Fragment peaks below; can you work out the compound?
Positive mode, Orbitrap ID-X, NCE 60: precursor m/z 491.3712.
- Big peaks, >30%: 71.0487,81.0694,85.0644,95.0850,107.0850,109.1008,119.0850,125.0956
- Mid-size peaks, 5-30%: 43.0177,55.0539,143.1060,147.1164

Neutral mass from [M+H]+: 491.3712 - 1.0073 = 490.3639 Da.
Against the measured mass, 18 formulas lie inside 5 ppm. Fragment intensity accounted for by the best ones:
C26H46N6O3 +1.6 ppm, 100%
C31H48F2O2 +3.4 ppm, 100%
C30H50O5 -3.9 ppm, 100%
Equal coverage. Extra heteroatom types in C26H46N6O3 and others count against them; C30H50O5 stands (-3.9 ppm, RDBE 6).
Key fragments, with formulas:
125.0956 C8H13O+, loss of C22H38O4
109.1008 C8H13+, loss of C22H38O5
107.0850 C8H11+, loss of C22H40O5
85.0644 C5H9O+, loss of C25H42O4
71.0487 C4H7O+, loss of C26H44O4
Which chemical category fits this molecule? Lipids and lipid-like molecules > Prenol lipids > Terpene glycosides
Has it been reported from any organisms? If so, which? Astragalus dissectus, Astragalus mongholicus, Astragalus membranaceus, Astragalus pterocephalus and 17 more
The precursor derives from Cycloastragenol (C30H50O5), SMILES CC(C)(O)C1CCC(C)(C2C(O)CC3(C)C4CC(O)C5C(C)(C)C(O)CCC56CC46CCC23C)O1.
